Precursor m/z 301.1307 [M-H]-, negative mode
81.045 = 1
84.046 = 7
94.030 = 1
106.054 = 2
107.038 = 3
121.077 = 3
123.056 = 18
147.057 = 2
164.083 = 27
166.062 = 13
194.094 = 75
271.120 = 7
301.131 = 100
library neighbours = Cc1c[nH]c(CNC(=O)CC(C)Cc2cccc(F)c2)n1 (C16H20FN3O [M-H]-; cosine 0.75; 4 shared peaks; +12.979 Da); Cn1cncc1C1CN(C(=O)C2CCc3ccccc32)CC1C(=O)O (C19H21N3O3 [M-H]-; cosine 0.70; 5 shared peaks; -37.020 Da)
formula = C15H18N4O3
precursor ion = C15H17N4O3-
fragments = 194.094 C9H12N3O2-, 166.062 C7H8N3O2-, 164.083 C8H10N3O-, 123.056 C6H7N2O-, 84.046 C4H6NO-
smiles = Cn1ccnc1C1OCCC1C(=O)NCc1ncccc1O
instrument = Bruker timsTOF Pro 2
collision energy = stepped 20/40/60 eV
ccs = 170.3
